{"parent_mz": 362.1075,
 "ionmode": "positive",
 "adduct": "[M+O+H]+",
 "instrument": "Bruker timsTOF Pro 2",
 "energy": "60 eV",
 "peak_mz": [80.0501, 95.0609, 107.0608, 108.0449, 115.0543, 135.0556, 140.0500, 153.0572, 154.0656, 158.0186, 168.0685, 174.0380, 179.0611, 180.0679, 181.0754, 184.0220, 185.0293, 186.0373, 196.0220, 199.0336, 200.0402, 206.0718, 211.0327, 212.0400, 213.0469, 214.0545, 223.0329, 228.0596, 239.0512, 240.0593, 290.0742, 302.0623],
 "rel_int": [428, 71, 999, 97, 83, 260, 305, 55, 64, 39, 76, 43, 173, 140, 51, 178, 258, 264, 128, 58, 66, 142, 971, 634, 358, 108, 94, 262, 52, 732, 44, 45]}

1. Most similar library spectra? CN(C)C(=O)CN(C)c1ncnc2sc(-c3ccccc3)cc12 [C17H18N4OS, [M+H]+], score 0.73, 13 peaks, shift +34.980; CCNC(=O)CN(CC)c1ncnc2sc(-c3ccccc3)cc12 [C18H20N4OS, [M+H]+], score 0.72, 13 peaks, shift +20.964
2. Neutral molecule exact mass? 345.1048
3. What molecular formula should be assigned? C19H15N5S
4. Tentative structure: c1ccc(-c2cc3c(N4CCc5cncnc5C4)ncnc3s2)cc1
